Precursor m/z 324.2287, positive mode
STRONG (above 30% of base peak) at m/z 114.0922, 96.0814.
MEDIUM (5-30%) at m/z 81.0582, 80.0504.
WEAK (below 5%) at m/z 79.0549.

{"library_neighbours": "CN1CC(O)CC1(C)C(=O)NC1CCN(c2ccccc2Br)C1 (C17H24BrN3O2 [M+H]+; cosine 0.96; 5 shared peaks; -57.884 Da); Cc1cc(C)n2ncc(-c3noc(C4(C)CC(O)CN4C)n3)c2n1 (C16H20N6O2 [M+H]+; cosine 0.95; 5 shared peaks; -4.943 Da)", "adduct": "[M+H]+", "formula": "C17H29N3O3", "rdbe": "5", "smiles": "CN1CC(O)CC1(C)C(=O)N1CCCC(C(=O)NCC2CC2)C1", "instrument": "Bruker timsTOF Pro 2", "collision_energy": "60 eV", "ccs": "177.4"}
